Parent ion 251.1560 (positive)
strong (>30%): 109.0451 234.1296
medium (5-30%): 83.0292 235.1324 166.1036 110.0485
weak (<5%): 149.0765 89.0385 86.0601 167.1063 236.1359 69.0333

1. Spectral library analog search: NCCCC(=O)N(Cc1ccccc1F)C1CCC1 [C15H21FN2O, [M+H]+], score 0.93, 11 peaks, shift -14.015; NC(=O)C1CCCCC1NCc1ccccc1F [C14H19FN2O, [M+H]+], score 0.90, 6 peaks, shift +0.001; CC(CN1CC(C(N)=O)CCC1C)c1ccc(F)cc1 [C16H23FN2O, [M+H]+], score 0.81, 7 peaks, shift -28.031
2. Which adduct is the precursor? [M+H]+
3. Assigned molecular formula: C14H19FN2O
4. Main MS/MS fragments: 234.1296 C14H17FNO+; 166.1036 C10H13FN+; 149.0765 C10H10F+; 109.0451 C7H6F+
5. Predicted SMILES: NCCCC(=O)N(Cc1cccc(F)c1)C1CC1
6. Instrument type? Bruker timsTOF Pro 2
7. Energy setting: 20/40/60 eV combined
8. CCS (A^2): 161.4
